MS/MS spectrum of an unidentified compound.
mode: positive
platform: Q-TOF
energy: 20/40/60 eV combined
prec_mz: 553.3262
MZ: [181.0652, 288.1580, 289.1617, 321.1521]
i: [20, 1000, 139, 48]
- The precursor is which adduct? [2M+Na]+
- Candidate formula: C15H23NO3
- Annotated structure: Cc1occc1C(=O)NCC(C)(O)C1CCCCC1
